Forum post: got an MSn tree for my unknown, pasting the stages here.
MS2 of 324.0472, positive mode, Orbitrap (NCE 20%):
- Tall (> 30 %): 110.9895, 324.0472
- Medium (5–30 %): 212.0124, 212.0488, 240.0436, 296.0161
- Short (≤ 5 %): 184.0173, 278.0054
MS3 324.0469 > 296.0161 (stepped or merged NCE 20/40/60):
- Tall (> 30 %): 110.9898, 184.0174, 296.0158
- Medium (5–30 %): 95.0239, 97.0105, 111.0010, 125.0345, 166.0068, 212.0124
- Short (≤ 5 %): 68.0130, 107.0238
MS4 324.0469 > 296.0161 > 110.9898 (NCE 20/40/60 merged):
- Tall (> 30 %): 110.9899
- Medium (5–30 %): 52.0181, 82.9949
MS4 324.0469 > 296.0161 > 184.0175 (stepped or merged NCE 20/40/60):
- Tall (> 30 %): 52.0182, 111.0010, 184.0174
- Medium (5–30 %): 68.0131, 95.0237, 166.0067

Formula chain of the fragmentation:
C13H14N3O3S2+ -(C2H4)-> C11H10N3O3S2+ -(C6H7N3O2S)-> C5H3OS+
C13H14N3O3S2+ -(C2H4)-> C11H10N3O3S2+ -(C5H4OS)-> C6H6N3O2S+
What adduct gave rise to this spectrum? [M+H]+. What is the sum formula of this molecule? C13H13N3O3S2. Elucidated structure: CCOC(=O)c1cnc(SCC(=O)c2cccs2)nc1N. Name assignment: ethyl 4-amino-2-{[2-oxo-2-(2-thienyl)ethyl]sulfanyl}-5-pyrimidinecarboxylate.
